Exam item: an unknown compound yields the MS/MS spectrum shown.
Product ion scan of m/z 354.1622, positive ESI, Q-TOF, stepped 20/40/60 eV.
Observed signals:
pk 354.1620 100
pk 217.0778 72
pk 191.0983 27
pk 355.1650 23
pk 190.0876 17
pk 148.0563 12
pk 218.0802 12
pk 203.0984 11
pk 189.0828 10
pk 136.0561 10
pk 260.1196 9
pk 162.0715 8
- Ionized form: [M+H]+
- Precursor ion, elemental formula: C20H21FN3O2+
- Provide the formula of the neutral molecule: C20H20FN3O2
- 2D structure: Cc1nn(-c2ccc(F)cc2)c(C)c1C(=O)NCCOc1ccccc1
